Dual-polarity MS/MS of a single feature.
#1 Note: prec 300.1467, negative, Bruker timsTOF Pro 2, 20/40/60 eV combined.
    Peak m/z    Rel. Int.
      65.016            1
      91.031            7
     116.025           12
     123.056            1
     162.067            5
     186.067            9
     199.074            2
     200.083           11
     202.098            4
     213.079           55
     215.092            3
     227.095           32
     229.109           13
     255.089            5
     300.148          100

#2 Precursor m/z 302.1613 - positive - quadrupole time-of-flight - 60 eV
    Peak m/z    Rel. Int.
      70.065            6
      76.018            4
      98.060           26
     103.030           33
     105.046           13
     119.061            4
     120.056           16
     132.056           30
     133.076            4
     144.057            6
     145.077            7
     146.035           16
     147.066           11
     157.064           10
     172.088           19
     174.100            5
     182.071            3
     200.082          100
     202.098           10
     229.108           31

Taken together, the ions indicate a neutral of 301.1540 from 300.1467 as [M-H]-; 301.1540 from 302.1613 as [M+H]+.
Predicted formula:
C15H19N5O2
What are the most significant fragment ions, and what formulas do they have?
from the [M-H]- precursor, 229.109 C12H13N4O-, 227.095 C12H11N4O-, 213.079 C11H9N4O-, 200.083 C11H10N3O-, 186.067 C10H8N3O-
Write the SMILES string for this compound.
CCNC(=O)CNc1ccc(-c2nc(C)c(C)c(=O)[nH]2)cn1
